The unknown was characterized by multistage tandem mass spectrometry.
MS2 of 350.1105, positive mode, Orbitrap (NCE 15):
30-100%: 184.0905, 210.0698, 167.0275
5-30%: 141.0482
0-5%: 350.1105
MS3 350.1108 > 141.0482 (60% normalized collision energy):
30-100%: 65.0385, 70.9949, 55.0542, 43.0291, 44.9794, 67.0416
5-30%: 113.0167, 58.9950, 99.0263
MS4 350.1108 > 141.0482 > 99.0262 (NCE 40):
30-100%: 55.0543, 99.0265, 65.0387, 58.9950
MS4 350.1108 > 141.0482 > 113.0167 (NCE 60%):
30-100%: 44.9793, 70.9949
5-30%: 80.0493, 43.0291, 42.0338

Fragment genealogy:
C15H20N5OS2+ -(C9H11N3OS)-> C6H9N2S+ -(CH2N2)-> C5H7S+
C15H20N5OS2+ -(C9H11N3OS)-> C6H9N2S+ -(C2H4)-> C4H5N2S+
Q: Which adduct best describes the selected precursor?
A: [M+H]+
Q: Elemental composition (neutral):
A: C15H19N5OS2
Q: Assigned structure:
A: O=C(Nc1nc(C2CC2)cs1)NC1CCN(c2nccs2)CC1
